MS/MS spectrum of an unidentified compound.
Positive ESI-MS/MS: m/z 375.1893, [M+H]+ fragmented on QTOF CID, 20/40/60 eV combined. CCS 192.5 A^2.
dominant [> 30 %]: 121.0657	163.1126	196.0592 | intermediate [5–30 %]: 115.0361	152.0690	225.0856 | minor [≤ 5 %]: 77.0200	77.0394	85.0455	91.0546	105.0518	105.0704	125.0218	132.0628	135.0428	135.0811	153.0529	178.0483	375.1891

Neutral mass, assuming [M+H]+: 375.1893 - 1.0073 = 374.1820 Da.
formula_candidates=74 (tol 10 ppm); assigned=C18H25F3N2O3; error=+0.8 ppm; rdbe=6
Sub-formulas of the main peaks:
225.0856 C8H12F3N2O2+, loss of C10H14O
196.0592 C7H9F3NO2+, loss of C11H17NO
152.0690 C6H9F3N+, loss of C12H17NO3
135.0428 C6H6F3+, loss of C12H20N2O3
132.0628 C6H8F2N+, loss of C12H18FNO3
115.0361 C3H6F3O+, loss of C15H20N2O2
Likely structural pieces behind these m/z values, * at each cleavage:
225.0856 *CNC(=O)N1CCC(O)(C(F)(F)F)CC1
196.0592 *C(=O)N1CCC(O)(C(F)(F)F)CC1
152.0690 *N1CCC(*)(C(F)(F)F)CC1
These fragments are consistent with 4-hydroxy-N-[(2-methyl-4-propoxyphenyl)methyl]-4-(trifluoromethyl)piperidine-1-carboxamide, C18H25F3N2O3 (CCCOc1ccc(CNC(=O)N2CCC(O)(C(F)(F)F)CC2)c(C)c1).
